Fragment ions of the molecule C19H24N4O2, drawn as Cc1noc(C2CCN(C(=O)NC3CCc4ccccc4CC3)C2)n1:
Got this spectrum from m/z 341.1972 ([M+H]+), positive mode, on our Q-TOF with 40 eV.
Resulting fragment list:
|| mass || Relative intensity || label ||
|| 154.0983 || 100 || C7H12N3O+ ||
|| 125.0715 || 84 || C6H9N2O+ ||
|| 180.0777 || 32 || C8H10N3O2+ ||
|| 98.0607 || 27 || C5H8NO+ ||
|| 145.1018 || 26 || C11H13+ ||
|| 70.0662 || 14 || C4H8N+ ||
|| 117.0704 || 12 || C9H9+ ||
|| 97.0765 || 11 || C5H9N2+ ||
CCS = 180.8
